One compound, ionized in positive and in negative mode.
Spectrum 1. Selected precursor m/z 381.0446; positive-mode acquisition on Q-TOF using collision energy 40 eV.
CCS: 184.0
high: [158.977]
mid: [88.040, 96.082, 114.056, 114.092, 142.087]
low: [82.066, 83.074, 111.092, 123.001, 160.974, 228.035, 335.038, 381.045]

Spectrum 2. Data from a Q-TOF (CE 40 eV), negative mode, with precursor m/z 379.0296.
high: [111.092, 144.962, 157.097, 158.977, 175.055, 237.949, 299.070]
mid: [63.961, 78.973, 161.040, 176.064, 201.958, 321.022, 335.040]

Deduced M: 380.0373 from 381.0446 as [M+H]+; 380.0369 from 379.0296 as [M-H]-.
1. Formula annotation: C14H18Cl2N2O4S
2. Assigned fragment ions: from the [M+H]+ precursor, 158.977 C7H5Cl2+; 142.087 C7H12NO2+; 114.056 C5H8NO2+; 96.082 C6H10N+; 88.040 C3H6NO2+
3. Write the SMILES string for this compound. O=C(O)CN1CCC(NS(=O)(=O)Cc2cc(Cl)cc(Cl)c2)CC1
4. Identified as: 2-{4-[(3,5-dichlorophenyl)methanesulfonamido]piperidin-1-yl}acetic acid
